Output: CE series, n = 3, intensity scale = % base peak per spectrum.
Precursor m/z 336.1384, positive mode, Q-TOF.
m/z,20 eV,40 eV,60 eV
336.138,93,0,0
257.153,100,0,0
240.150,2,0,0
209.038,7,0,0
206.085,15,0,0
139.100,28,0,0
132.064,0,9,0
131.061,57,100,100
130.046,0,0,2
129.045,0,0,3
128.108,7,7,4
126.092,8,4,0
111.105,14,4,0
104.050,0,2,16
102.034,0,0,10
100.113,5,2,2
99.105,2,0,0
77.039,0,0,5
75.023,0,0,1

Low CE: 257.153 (C15H19N3O+) most intense. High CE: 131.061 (C8H7N2+) most intense.
What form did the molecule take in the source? [M+H]+. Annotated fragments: 257.153 C15H19N3O+, 139.100 C8H13NO+, 131.061 C8H7N2+, 111.105 C7H13N+, 104.050 C7H6N+. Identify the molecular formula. C16H21N3O3S. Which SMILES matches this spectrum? CC1CCN(C(=O)CN(c2cccc(C#N)c2)S(C)(=O)=O)CC1.
